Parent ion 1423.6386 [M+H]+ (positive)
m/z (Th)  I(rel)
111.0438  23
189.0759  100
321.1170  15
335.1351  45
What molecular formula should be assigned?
C66H102O33
Interpreted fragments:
189.0759 C8H13O5+
State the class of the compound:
Lipids and lipid-like molecules > Prenol lipids > Terpene glycosides
What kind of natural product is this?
Terpenoids; Triterpenoids
Proposed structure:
CC(=O)OC1C(C)OC(OC(=O)C23CCC(C)(C)CC2C2=CCC4C5(C)CCC(OC6OC(C(=O)O)C(O)C(O)C6OC6OC(CO)C(O)C(O)C6O)C(C)(C=O)C5CCC4(C)C2(C)CC3O)C(OC2OC(C)C(OC3OCC(O)C(O)C3O)C(O)C2O)C1OC1OC(CO)C(O)C1O
Associated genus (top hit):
Gypsophila
Instrument:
Orbitrap ID-X
Collision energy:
NCE 15%
